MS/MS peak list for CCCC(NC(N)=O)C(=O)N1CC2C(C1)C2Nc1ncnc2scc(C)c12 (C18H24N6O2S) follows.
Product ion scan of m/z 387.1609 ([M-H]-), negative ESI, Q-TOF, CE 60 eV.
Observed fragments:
Tall: 189.0498 216.0607 164.0289
Medium: 149.0178 163.0337 115.0874 122.0066 137.0177
CCS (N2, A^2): 196.2
